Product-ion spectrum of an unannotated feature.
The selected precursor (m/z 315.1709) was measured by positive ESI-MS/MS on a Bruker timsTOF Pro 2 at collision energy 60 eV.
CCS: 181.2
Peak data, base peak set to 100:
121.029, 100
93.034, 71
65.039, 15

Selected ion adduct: [M+H]+
What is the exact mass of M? 314.1630
Formula, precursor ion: C18H23N2O3+
Major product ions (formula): 121.029 C7H5O2+, 93.034 C6H5O+, 65.039 C5H5+
Any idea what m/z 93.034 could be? C6H5O+
Q: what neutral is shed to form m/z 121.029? C11H18N2O
What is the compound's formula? C18H22N2O3
Ring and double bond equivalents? 9
Groups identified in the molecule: amide; benzene ring
Structure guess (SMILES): Cc1cc(CN(C)C(=O)c2ccc(OC3CCCC3)cc2)no1
